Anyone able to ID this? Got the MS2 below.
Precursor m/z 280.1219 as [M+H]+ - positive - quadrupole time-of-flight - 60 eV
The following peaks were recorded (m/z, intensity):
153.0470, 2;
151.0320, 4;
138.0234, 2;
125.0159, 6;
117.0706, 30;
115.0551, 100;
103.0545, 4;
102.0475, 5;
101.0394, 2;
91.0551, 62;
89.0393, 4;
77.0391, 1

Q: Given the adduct [M+H]+, what is the neutral mass? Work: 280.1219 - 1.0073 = 279.1146 Da.
10 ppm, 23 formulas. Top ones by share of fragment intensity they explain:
C14H18ClN3O +2.8 ppm, 100%
C13H18N3O2P +3.4 ppm, 100%
C12H14FN5O2 +5.3 ppm, 100%
Fragment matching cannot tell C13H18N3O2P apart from C14H18ClN3O; the correct formula is C14H18ClN3O (+2.8 ppm, RDBE 7).
Explained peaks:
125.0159 C7H6Cl+, loss of C7H13N3O; chlorobenzyl
117.0706 C9H9+, loss of C5H10ClN3O
115.0551 C9H7+, loss of C5H12ClN3O
103.0545 C8H7+, loss of C6H12ClN3O
102.0475 C8H6+, loss of C6H13ClN3O
91.0551 C7H7+, loss of C7H12ClN3O; benzyl/tropylium
89.0393 C7H5+, loss of C7H14ClN3O
Assign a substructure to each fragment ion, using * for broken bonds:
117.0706 *Cc1c(*)cccc1CC
115.0551 *Cc1c(*)cccc1CC
103.0545 *c1cccc(CC)c1*
102.0475 *c1cccc(CC)c1*
Solution: N-[(2-chloro-6-ethylphenyl)methyl]-5-propyl-1,3,4-oxadiazol-2-amine (C14H18ClN3O), SMILES c1(Cl)cccc(CC)c1CNc1nnc(CCC)o1.
